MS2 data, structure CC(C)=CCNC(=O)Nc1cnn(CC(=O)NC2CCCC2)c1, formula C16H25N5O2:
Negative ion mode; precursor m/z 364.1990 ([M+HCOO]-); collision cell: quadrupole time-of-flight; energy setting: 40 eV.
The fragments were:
81.0333;14 C5H5O-
94.0418;3 C4H4N3-
96.0575;43 C4H6N3-
107.0120;9
122.0359;5 C5H4N3O-
126.0920;5 C7H12NO-
207.1253;100 C10H15N4O-
233.1048;12 C11H13N4O2-
